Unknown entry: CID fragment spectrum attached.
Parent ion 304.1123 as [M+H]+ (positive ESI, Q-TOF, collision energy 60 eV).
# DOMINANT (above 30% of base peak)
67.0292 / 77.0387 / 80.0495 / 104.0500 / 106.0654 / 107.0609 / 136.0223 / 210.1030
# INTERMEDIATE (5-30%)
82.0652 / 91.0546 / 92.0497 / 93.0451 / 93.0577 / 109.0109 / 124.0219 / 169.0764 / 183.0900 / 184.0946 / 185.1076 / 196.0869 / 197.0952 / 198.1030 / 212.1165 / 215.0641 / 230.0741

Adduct [M+H]+ -> M = 304.1123 - 1.0073 = 303.1050 Da
With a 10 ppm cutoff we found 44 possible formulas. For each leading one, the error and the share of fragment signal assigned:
C13H22NO3PS -2.6 ppm, 87%
C15H17N3O2S +2.9 ppm, 98%
C8H14FN9OS +8.0 ppm, 100%
C10H15F2N7S -9.1 ppm, 100%
Explained-intensity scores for C15H17N3O2S and C10H15F2N7S are indistinguishable; the molecular formula is C15H17N3O2S (+2.9 ppm, RDBE 9).
Fragment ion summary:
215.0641 C12H11N2S+, loss of C3H7NO2
136.0223 C7H6NS+, loss of C8H12N2O2
107.0609 C6H7N2+, loss of C9H11NO2S
106.0654 C7H8N+, loss of C8H10N2O2S
104.0500 C7H6N+, loss of C8H12N2O2S
93.0577 C6H7N+, loss of C9H11N2O2S
77.0387 C6H5+, loss of C9H13N3O2S; phenyl
Which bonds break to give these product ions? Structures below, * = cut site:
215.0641 *c1ccc(Sc2nc(C)cc(C)n2)cc1
107.0609 *c1nc(C)cc(C)n1
93.0577 *Nc1ccc(*)cc1
77.0387 *c1ccc(*)cc1
ID: COCC(=O)Nc1ccc(Sc2nc(C)cc(C)n2)cc1  FORMULA: C15H17N3O2S
